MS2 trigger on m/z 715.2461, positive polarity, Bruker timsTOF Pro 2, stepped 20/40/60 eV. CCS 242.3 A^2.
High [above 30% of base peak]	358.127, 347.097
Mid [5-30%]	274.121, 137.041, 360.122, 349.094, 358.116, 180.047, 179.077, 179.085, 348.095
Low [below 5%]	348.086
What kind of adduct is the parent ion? [2M+H]+. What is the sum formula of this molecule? C15H23N3O3S2. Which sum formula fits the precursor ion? C30H47N6O6S4+. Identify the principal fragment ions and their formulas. 274.121 C11H20N3O3S+, 180.047 C9H10NOS+. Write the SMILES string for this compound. CS(=O)(=O)N1CCCC1CNC(=O)N1CCCC1c1cccs1.
